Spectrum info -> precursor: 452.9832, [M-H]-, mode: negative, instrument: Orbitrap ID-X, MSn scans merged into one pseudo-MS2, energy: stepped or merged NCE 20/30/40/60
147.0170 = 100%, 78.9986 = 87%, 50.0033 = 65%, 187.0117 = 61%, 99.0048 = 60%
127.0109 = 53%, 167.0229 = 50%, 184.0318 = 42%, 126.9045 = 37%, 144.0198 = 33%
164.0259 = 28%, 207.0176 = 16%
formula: C14H11F4IN4O
fragments: 167.0229 C5H3F4N2-; 147.0170 C5H2F3N2-; 127.0109 C5HF2N2-
diagnostic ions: 126.9045 = iodide
rdbe: 9
groups: amide; benzene ring; pyrazole
smiles: O=C(Cn1nc(C(F)F)cc1C(F)F)NN=Cc1cccc(I)c1
name: 2-[3,5-bis(difluoromethyl)-1H-pyrazol-1-yl]-N'-(3-iodobenzylidene)acetohydrazide
